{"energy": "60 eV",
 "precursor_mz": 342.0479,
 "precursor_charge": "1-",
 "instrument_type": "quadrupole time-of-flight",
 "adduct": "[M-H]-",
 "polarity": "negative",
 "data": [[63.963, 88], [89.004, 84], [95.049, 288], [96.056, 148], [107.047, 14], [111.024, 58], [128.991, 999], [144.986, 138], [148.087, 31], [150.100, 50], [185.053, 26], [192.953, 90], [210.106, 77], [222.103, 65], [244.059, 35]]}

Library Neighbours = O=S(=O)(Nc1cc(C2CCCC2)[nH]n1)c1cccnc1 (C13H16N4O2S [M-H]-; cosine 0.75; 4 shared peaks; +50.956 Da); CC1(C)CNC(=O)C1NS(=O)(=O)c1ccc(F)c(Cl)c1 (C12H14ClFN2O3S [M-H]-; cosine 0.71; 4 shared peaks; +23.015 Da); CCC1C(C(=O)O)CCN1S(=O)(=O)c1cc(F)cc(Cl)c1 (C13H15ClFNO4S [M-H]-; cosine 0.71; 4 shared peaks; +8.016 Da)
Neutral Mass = 343.0558
Candidate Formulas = C11H13ClF3N3O4 (+1.5 ppm), C14H15ClFN3O2S (-1.7 ppm), C10H16F2N3O4PS (-4.5 ppm); 101 CHNOPSFCl formulas within 10 ppm
Formula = C14H15ClFN3O2S
Fragments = 192.953 C6H3ClFO2S-; 148.087 C8H10N3-; 128.991 C6H3ClF-; 96.056 C4H6N3-; 63.963 O2S-
Smiles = c12nnc(CS(=O)(=O)c3ccc(F)c(Cl)c3)n1CCCCC2
Name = 3-[(3-chloro-4-fluorobenzenesulfonyl)methyl]-5H,6H,7H,8H,9H-[1,2,4]triazolo[4,3-a]azepine
